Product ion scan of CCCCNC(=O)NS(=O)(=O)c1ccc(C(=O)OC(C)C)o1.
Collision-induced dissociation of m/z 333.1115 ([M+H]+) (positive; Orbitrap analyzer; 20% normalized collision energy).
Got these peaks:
strong (>30%): 191.996 [C5H6NO5S+] 291.064 [C10H15N2O6S+] 210.007 174.969 [C5H3O5S+]
medium (5-30%): 99.091 [C5H11N2+] 74.096 [C4H12N+] 57.070 [C4H9+]
